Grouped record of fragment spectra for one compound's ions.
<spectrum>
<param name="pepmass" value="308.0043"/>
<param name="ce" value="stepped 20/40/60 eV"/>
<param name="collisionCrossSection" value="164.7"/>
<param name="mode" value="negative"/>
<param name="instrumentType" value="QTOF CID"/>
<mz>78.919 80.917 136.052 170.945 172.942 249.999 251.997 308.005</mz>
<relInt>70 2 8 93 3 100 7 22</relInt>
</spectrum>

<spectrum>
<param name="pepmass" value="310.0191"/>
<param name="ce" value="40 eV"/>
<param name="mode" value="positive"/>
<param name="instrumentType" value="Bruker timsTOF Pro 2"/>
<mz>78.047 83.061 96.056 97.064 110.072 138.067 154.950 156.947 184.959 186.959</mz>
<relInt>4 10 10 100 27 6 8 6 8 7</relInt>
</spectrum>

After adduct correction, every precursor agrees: 309.0116 from 308.0043 as [M-H]-, 309.0118 from 310.0191 as [M+H]+.
Question: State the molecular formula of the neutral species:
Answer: C12H12BrN3O2
Question: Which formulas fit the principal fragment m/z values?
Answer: from the [M+H]+ precursor, 184.959 C7H6BrO+, 154.950 C6H4Br+, 110.072 C5H8N3+, 96.056 C4H6N3+, 83.061 C4H7N2+
Question: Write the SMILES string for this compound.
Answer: Cc1cc(NC(=O)COc2ccc(Br)cc2)[nH]n1
